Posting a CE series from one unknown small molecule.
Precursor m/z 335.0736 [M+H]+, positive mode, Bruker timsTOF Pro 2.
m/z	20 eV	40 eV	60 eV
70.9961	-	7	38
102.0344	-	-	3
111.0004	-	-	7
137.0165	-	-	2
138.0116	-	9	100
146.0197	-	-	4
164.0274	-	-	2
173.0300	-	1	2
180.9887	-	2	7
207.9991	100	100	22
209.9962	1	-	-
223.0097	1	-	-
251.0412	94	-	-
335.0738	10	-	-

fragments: 251.0412 C12H12ClN2S+, 207.9991 C10H7ClNS+
formula: C15H15ClN4OS
smiles: Cc1nc(CN(C)Cc2csc(-c3ccc(Cl)cc3)n2)no1
